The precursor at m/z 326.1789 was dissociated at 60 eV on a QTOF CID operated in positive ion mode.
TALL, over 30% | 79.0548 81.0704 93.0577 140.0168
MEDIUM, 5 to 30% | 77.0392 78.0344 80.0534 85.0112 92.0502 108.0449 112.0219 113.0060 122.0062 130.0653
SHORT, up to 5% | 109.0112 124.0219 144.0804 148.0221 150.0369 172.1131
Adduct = [M+H]+
Formula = C17H27NO3S
Fragments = 140.0168 C6H6NOS+; 130.0653 C9H8N+; 113.0060 C5H5OS+; 112.0219 C5H6NS+; 93.0577 C6H7N+; 81.0704 C6H9+; 79.0548 C6H7+; 77.0392 C6H5+
Diagnostic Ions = 77.0392 = phenyl
Rdbe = 5
Smiles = CCS(=O)(=O)c1ccccc1NC1CCC(OC(C)C)CC1
